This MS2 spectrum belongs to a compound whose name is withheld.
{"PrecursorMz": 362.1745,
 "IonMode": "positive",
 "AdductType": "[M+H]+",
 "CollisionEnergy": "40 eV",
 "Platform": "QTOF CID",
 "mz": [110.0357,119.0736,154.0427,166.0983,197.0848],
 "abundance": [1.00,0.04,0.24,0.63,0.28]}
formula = C18H24ClN5O
smiles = CC(C)Cn1cc(NC(=O)N2CCN(c3ccccc3Cl)CC2)cn1
